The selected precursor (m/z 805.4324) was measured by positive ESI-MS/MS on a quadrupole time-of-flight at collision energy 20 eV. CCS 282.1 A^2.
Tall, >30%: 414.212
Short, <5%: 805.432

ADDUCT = [2M+Na]+
FORMULA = C19H29N5O4
PRECURSOR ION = C38H58N10NaO8+
RDBE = 8
